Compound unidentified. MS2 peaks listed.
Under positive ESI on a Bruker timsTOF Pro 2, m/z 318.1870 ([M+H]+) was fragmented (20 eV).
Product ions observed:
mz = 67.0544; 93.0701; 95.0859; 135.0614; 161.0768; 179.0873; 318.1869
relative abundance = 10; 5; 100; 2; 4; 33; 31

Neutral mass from [M+H]+: 318.1870 - 1.0073 = 317.1797 Da.
Within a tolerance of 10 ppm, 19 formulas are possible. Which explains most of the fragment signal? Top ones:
C12H24FN7S -0.2 ppm, 98%
C19H24FNO2 +1.9 ppm, 100%
C12H21F2N7O +6.8 ppm, 98%
Fragment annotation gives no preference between C19H24FNO2 and C12H24FN7S; C19H24FNO2 is the formula (+1.9 ppm, RDBE 8).
Explained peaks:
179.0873 C11H12FO+, loss of C8H13NO
161.0768 C11H10F+, loss of C8H15NO2
95.0859 C7H11+, loss of C12H14FNO2
93.0701 C7H9+, loss of C12H16FNO2
67.0544 C5H7+, loss of C14H18FNO2
These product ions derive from O=C(NC(C1CC1)C1CC1)C1(c2cccc(F)c2)CCOCC1, molecular formula C19H24FNO2.
